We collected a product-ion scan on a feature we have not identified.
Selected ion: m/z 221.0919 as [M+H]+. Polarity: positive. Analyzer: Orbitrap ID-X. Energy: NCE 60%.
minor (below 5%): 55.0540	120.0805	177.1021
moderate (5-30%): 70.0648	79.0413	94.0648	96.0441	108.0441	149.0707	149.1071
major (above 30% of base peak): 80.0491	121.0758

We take [M+H]+, so the intact neutral weighs 221.0919 - 1.0073 = 220.0846 Da.
The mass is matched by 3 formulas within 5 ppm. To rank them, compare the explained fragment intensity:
C11H12N2O3 -0.8 ppm, 100%
C9H14F2N2S +0.2 ppm, 86%
C6H13ClN6O +3.1 ppm, 72%
Under C11H12N2O3, m/z 108.0441 reads as C6H6NO+; under C9H14F2N2S it has no valid formula.
C11H12N2O3 is favoured by the fragmentation data (-0.8 ppm; RDBE 7).
Fragment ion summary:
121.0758 C7H9N2+, loss of C4H4O3
108.0441 C6H6NO+, loss of C5H7NO2
80.0491 C5H6N+, loss of C6H7NO3
79.0413 C5H5N+, loss of C6H8NO3
70.0648 C4H8N+, loss of C7H5NO3; pyrrolinium (proline/pyrrolidine immonium)
Matched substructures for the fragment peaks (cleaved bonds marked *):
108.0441 *C(=O)c1ccncc1
80.0491 *c1ccncc1
79.0413 *c1ccncc1
70.0648 *C1CCCN1*
Everything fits O=C(O)C1CCCN1C(=O)c1ccncc1, a C11H12N2O3 molecule.
